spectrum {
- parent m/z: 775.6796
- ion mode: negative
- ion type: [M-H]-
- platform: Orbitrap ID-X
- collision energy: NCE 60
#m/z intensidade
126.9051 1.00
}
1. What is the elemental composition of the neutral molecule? C15H11I4NO4
2. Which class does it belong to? Organic acids and derivatives > Carboxylic acids and derivatives > Amino acids, peptides, and analogues
3. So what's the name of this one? L-thyroxine
4. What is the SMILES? NC(Cc1cc(I)c(Oc2cc(I)c(O)c(I)c2)c(I)c1)C(=O)O
